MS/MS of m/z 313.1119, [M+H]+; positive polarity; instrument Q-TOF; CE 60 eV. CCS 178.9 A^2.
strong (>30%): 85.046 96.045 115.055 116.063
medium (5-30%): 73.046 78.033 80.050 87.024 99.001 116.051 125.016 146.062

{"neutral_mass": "312.1041", "precursor_ion": "C15H19ClFN2O2+", "fragments": "115.055 C9H7+; 96.045 C5H6NO+; 85.046 C5H6F+", "formula": "C15H18ClFN2O2", "rdbe": "7", "groups": "alcohol, urea, benzene ring, pyrrolidine, aryl chloride", "smiles": "O=C(NC1CC1c1ccc(Cl)cc1)N1CCC(F)(CO)C1"}
